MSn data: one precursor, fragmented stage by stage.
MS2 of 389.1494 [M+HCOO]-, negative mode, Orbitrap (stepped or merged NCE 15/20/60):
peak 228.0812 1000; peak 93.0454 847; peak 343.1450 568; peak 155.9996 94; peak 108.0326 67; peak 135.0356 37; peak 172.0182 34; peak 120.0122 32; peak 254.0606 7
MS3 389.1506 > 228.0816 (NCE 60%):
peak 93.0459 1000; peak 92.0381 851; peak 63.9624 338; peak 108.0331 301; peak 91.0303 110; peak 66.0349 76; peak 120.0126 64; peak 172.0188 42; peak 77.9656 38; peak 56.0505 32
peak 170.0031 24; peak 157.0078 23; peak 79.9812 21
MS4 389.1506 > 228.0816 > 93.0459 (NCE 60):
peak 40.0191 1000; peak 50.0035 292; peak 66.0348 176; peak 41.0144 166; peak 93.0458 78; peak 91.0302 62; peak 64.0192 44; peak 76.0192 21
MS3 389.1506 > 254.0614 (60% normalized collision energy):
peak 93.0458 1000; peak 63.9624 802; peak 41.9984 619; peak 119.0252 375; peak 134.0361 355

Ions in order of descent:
C15H25N4O6S- -(C6H11NO4)-> C9H14N3O2S- -(C4H9NO2S)-> C5H5N2-
C15H25N4O6S- -(C5H13NO3)-> C10H12N3O3S-
FORMULA	C14H24N4O4S
SMILES	CCC(CO)NC(=O)Nc1ccc(S(=O)(=O)NC(C)(C)C)cn1
